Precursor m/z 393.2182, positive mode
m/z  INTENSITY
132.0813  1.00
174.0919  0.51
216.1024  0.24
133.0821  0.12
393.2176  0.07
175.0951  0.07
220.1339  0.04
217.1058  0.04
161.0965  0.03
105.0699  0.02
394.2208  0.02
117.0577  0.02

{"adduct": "[M+H]+", "neutral_mass": "392.2100", "candidate_formulas": "C24H28N2O3 (+2.4 ppm), C16H32F4N2O2S (-2.9 ppm), C21H32ClF3O (+3.9 ppm), C14H29ClF4N6 (+7.9 ppm), C22H27F3N2O (+8.6 ppm); 63 CHNOPSFCl formulas within 10 ppm", "formula": "C24H28N2O3", "smiles": "COc1cccc(C2(CNC(=O)CC3c4ccccc4CCN3C(C)=O)CC2)c1", "instrument": "Bruker timsTOF Pro 2", "collision_energy": "stepped 20/40/60 eV", "ccs": "193.7"}
